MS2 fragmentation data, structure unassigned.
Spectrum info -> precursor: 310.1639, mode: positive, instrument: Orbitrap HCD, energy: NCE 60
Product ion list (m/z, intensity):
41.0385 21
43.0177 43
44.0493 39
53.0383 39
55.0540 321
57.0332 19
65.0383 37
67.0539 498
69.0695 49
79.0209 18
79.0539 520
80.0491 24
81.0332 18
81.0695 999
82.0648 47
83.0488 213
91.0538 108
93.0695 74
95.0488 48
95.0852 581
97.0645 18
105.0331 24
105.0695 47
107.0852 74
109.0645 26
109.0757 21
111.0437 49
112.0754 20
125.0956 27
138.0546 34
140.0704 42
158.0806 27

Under [M+H]+, neutral M equals 310.1639 - 1.0073 = 309.1566 Da.
5 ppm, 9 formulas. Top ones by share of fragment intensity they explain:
C10H24N5O4P +0.1 ppm, 94%
C17H24FNOS +1.2 ppm, 96%
C16H23NO5 -3.2 ppm, 99%
m/z 111.0437 fits C6H7O2+ from C16H23NO5 but has no sub-formula in C17H24FNOS.
In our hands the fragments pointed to C16H23NO5: -3.2 ppm, RDBE 6.
Product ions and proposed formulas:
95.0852 C7H11+, loss of C9H13NO5
91.0538 C7H7+, loss of C9H17NO5
83.0488 C5H7O+, loss of C11H17NO4
81.0695 C6H9+, loss of C10H15NO5
79.0539 C6H7+, loss of C10H17NO5
67.0539 C5H7+, loss of C11H17NO5
55.0540 C4H7+, loss of C12H17NO5
Substructure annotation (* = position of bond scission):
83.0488 *C1(*)CCOCC1
Structure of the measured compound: rac-(3aR,6aR)-5-(4-cyclopropyloxane-4-carbonyl)-hexahydro-1H-furo[3,4-c]pyrrole-3a-carboxylic acid, C16H23NO5, O=C(O)C12COCC1CN(C(=O)C1(C3CC3)CCOCC1)C2.
